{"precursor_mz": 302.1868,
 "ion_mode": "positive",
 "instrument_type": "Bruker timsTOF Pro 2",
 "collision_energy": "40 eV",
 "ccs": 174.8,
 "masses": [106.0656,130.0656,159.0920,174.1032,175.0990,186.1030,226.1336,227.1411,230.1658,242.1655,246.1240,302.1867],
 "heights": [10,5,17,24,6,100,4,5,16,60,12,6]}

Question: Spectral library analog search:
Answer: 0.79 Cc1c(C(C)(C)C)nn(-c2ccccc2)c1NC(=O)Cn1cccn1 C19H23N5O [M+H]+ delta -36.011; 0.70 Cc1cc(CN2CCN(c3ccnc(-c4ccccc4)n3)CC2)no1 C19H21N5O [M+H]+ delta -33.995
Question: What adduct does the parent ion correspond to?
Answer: [M+H]+
Question: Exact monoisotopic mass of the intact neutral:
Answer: 301.1790
Question: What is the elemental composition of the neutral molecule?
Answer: C17H23N3O2
Question: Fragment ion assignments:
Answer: 242.1655 C15H20N3+, 230.1658 C14H20N3+, 186.1030 C11H12N3+, 174.1032 C10H12N3+, 159.0920 C10H11N2+
Question: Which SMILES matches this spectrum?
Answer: CC(C)(C)c1nn(-c2ccccc2)c(NC(=O)COC)c1C
